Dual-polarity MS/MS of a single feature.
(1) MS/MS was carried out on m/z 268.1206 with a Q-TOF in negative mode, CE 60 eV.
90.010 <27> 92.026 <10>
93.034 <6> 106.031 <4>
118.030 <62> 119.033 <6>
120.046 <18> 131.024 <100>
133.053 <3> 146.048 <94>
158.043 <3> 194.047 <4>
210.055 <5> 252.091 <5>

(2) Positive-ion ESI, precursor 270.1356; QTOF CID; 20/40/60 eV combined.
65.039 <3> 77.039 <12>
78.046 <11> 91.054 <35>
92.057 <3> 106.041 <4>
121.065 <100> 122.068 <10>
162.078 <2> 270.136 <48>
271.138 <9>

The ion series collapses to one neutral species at 269.1279 from 268.1206 as [M-H]-, 269.1283 from 270.1356 as [M+H]+.
Formula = C14H15N5O
Fragments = from the [M+H]+ precursor, 121.065 C8H9O+; 91.054 C7H7+; 78.046 C6H6+; 77.039 C6H5+; 65.039 C5H5+
Name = N-[(3-methoxyphenyl)methyl]-1-methyl-1H-pyrazolo[3,4-d]pyrimidin-4-amine
Smiles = COc1cccc(CNc2ncnc3c2cnn3C)c1
